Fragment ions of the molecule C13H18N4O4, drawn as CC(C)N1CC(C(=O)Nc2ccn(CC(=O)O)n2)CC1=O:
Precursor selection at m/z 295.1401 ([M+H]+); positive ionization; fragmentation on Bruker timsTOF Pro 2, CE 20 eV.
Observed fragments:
m/z | 224.0670 | 178.0621 | 295.1404 | 142.0622 | 72.0812 | 253.0934 | 196.0721 | 277.1305
relative abundance | 100 | 13 | 11 | 10 | 7 | 6 | 3 | 2
label | C9H10N3O4+ | C8H8N3O2+ | C13H19N4O4+ | C5H8N3O2+ | C4H10N+ | C10H13N4O4+ | C8H10N3O3+ | C13H17N4O3+
